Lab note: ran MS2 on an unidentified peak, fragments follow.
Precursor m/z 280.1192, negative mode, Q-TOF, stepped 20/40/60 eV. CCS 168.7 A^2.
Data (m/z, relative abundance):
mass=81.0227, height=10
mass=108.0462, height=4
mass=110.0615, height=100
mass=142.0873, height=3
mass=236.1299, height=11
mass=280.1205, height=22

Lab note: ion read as [M-H]-, so M = 280.1192 + 1.0073 = 281.1265 Da.
My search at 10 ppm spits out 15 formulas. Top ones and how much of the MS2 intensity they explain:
C14H19NO5 +0.5 ppm, 100%
C12H21F2NO2S +1.3 ppm, 100%
C8H20N5O4P +4.2 ppm, 100%
Equal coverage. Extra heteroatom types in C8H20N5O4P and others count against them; C14H19NO5 stands (+0.5 ppm, RDBE 6).
Can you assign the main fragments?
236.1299 C13H18NO3-, loss of carbon dioxide (CO2)
110.0615 C6H8NO-, loss of C8H10O4
108.0462 C6H6NO-, loss of C8H12O4
81.0227 C4H3NO-, loss of C10H15O4
These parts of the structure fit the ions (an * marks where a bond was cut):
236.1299 *c1cc(CNC(=O)CCC2CCCO2)oc1C
110.0615 *NCc1cc(*)c(C)o1
108.0462 *NCc1cc(*)c(C)o1
In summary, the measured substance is Cc1oc(CNC(=O)CCC2CCCO2)cc1C(=O)O, of composition C14H19NO5.
